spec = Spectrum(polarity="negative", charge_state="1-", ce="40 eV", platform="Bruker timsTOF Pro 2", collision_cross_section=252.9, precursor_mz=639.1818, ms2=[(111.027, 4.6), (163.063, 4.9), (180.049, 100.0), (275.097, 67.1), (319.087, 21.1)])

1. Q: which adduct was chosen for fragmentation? [2M-H]-
2. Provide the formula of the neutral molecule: C14H16N4O3S
3. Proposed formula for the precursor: C28H31N8O6S2-
4. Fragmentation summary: 319.087 C14H15N4O3S-; 275.097 C13H15N4OS-; 180.049 C9H10NOS-; 163.063 C7H7N4O-; 111.027 C6H7S-
5. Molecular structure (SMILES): Cc1cc(C(=O)N2Cc3nnc(C)n3CC2C(=O)O)sc1C
6. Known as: 7-(4,5-dimethylthiophene-2-carbonyl)-3-methyl-5H,6H,7H,8H-[1,2,4]triazolo[4,3-a]pyrazine-6-carboxylic acid
